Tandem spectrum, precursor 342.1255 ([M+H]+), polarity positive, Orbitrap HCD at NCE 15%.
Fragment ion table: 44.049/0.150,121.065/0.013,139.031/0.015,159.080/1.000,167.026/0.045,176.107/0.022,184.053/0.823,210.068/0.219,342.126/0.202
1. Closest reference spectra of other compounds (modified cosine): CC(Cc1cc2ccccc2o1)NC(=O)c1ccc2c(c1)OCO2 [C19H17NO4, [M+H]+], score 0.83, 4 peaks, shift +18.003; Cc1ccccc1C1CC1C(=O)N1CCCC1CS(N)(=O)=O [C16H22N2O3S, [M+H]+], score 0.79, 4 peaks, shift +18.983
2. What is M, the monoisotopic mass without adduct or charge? 341.1183
3. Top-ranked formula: C20H20ClNO2
4. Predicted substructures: amide; benzene ring; furan; aryl chloride
5. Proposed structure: CC(Cc1cc2ccccc2o1)NC(=O)CCc1cccc(Cl)c1
